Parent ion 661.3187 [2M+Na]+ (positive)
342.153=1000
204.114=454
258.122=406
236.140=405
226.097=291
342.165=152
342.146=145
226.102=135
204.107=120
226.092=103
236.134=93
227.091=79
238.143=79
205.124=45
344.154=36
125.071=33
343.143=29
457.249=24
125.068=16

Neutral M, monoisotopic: 319.1644
Q: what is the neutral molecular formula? C15H21N5O3
Tentative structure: CCc1cc(O)nc(CN2CC(OC)CC2c2nc(C)no2)n1
Instrument: Bruker timsTOF Pro 2
Energy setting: 60 eV
Collision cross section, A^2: 257.3
